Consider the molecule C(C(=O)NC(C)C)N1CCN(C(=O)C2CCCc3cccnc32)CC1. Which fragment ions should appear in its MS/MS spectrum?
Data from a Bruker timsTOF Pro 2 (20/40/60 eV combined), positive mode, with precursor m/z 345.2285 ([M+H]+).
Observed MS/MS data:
mz: 99.0920 117.0578 132.0813 160.0766 186.1610 203.1188 345.2295
Relative: 26 27 65 21 30 8 100
ion: [C5H11N2+] [C8H7N+] [C9H10N+] [C10H10NO+] [C9H20N3O+] [C12H15N2O+] [C19H29N4O2+]
CCS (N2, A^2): 181.9
